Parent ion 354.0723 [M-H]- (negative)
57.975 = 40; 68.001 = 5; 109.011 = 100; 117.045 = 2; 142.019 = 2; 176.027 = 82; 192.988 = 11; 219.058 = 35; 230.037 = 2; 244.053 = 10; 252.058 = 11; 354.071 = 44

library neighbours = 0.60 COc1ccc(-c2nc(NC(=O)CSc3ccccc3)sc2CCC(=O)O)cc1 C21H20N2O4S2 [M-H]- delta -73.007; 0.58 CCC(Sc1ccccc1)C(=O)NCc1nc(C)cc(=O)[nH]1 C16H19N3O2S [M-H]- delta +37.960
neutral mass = 355.0813
formula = C18H17N3OS2
fragments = 109.011 C6H5S-
rdbe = 12
smiles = CCC(Sc1ccccc1)C(=O)Nc1nnc(-c2ccccc2)s1
instrument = Orbitrap ID-X
collision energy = 30% (normalized)
